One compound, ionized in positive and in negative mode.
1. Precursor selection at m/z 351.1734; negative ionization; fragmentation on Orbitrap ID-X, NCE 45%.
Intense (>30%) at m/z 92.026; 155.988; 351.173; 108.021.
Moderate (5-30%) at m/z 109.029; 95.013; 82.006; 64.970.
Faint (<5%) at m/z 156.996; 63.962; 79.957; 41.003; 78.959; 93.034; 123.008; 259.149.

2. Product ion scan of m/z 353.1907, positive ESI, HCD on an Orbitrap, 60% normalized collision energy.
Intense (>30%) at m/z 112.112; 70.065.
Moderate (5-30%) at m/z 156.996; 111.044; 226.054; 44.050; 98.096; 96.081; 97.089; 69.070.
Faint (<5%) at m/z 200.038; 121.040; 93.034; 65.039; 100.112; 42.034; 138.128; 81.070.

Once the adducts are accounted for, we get 352.1807 from 351.1734 as [M-H]-, 352.1834 from 353.1907 as [M+H]+.
formula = C18H28N2O3S
fragments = from the [M+H]+ precursor, 226.054 C10H12NO3S+; 156.996 C6H5O3S+; 112.112 C7H14N+; 70.065 C4H8N+; 44.050 C2H6N+
class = Benzenoids > Benzene and substituted derivatives > Benzenesulfonamides
smiles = CC1CCN(CCC2CCCN2S(=O)(=O)c2cccc(O)c2)CC1
